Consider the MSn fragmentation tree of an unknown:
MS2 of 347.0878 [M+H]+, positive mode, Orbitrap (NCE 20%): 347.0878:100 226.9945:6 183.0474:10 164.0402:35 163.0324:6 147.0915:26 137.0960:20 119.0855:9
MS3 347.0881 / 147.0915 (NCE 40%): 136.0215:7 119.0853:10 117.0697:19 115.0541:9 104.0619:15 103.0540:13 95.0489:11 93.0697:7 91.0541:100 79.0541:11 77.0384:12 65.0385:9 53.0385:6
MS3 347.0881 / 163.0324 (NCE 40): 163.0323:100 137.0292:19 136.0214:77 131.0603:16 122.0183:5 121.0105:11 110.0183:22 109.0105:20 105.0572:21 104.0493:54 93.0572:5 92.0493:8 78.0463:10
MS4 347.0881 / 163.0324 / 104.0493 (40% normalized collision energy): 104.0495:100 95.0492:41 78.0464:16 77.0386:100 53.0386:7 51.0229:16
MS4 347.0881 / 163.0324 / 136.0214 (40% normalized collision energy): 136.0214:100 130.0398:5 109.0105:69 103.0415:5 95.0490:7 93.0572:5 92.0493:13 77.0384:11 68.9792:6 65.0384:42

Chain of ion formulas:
C17H19N2O2S2+, minus C9H12O2S gives C8H7N2S+, minus CHNS gives C7H6N+
C17H19N2O2S2+, minus C9H12O2S gives C8H7N2S+, minus CHN gives C7H6NS+
Which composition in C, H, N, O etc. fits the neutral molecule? C17H18N2O2S2
Connectivity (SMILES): Cc1cc(C)c(S(=O)(=O)Nc2nc3c(C)cccc3s2)c(C)c1
